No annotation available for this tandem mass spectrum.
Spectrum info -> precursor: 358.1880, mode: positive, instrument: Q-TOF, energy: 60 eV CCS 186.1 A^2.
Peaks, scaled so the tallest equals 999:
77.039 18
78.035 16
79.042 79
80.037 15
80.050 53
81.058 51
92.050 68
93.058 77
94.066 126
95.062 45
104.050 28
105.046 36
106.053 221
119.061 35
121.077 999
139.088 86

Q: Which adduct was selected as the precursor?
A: [M+H]+
Q: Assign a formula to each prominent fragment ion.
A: 139.088 C7H11N2O+; 121.077 C7H9N2+; 106.053 C6H6N2+; 94.066 C6H8N+; 79.042 C5H5N+
Q: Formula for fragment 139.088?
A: C7H11N2O+
Q: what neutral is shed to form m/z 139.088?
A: C11H13N3O2
Q: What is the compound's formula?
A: C18H23N5O3
Q: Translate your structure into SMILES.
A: CC1OCCN(C(=O)c2cc(N(C)C)ccn2)C1c1nc(C2CC2)no1
Q: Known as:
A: 2-[(2R,3S)-3-(3-cyclopropyl-1,2,4-oxadiazol-5-yl)-2-methylmorpholine-4-carbonyl]-N,N-dimethylpyridin-4-amine
